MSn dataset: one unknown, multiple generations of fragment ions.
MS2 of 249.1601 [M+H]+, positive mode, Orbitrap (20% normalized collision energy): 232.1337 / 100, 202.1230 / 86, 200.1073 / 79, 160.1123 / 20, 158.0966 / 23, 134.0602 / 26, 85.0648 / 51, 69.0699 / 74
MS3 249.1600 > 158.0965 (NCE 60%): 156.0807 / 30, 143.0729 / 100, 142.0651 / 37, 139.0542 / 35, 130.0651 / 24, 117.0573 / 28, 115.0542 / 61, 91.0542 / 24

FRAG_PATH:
C14H21N2O2+ -(C3H9NO2)-> C11H12N+
Formula: C14H20N2O2
Smiles: COC1(CC(=O)Nc2cccc(CN)c2)CCC1
